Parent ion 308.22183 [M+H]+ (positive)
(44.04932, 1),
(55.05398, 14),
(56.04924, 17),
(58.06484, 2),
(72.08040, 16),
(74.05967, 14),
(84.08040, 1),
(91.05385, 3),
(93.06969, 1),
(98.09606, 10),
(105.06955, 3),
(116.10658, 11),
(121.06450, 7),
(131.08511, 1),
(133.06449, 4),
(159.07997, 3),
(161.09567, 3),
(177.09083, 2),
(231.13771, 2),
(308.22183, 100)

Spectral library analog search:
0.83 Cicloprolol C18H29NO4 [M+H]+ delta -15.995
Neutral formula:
C18H29NO3
DBE:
5
Is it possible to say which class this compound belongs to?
Benzenoids > Phenols > Tyrosols and derivatives
Identify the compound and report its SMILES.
CC(C)NCC(O)COc1ccc(CCOCC2CC2)cc1
Record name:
Levobetaxolol
Instrument:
Orbitrap ID-X
Energy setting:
stepped or merged NCE 20/45/60
